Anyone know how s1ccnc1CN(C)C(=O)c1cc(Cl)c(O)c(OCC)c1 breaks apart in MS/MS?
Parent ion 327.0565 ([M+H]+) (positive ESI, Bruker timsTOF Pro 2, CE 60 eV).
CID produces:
strong (>30%): 79.018 107.013 [C6H3O2+] 114.995 [C5H4ClO+] 142.990 [C6H4ClO2+] 170.985 [C7H4ClO3+]
medium (5-30%): 86.006 [C3H4NS+] 87.000 91.054 [C7H7+] 140.974 [C6H2ClO2+] 159.092 160.096
weak (<5%): 77.039 [C6H5+] 98.005 [C4H4NS+] 199.012
Collision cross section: 177.5
